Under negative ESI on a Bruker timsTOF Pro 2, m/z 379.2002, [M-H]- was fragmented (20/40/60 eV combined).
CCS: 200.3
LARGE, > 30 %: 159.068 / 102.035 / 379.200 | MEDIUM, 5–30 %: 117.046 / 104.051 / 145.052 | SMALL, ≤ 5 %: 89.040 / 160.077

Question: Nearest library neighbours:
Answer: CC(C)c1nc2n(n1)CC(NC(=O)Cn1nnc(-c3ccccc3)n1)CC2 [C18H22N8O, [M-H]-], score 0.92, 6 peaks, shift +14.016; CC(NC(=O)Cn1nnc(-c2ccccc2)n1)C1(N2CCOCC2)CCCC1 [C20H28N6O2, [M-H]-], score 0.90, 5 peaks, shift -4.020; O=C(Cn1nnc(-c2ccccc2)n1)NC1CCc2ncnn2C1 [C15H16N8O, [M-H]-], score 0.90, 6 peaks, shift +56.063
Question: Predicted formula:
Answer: C19H24N8O
Question: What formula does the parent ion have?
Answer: C19H23N8O-
Question: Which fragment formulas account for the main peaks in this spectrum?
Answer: 159.068 C8H7N4-, 145.052 C7H5N4-, 117.046 C7H5N2-
Question: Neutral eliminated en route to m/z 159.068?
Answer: C11H16N4O
Question: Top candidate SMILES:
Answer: Cc1cc(N2CCCC(NC(=O)Cn3nnc(-c4ccccc4)n3)C2)n(C)n1
